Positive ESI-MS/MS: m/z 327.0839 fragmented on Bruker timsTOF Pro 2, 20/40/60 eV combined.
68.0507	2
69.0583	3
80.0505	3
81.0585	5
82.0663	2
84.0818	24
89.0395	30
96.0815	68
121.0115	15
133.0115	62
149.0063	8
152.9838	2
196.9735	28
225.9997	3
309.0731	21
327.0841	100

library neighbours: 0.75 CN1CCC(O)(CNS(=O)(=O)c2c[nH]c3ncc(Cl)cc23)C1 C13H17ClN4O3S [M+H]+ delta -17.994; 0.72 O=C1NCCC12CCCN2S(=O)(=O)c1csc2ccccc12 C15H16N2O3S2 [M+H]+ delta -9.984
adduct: [M+H]+
formula: C14H18N2O3S2
fragments: 309.0731 C14H17N2O2S2+; 196.9735 C8H5O2S2+; 133.0115 C8H5S+; 96.0815 C6H10N+; 84.0818 C5H10N+; 81.0585 C5H7N+; 80.0505 C5H6N+
smiles: CN1CCC(O)(CNS(=O)(=O)c2cc3ccccc3s2)C1
name: N-[(3-hydroxy-1-methylpyrrolidin-3-yl)methyl]-1-benzothiophene-2-sulfonamide
